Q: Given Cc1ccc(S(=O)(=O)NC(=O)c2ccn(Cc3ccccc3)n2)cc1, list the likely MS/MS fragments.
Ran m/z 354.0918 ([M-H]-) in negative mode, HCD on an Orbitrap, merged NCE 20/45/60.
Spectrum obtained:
m/z (Th): 41.9981 63.9620 106.0657 107.0497 155.0167 157.0765 170.0275 354.0918
norm. int.: 4 3 5 13 5 5 12 100
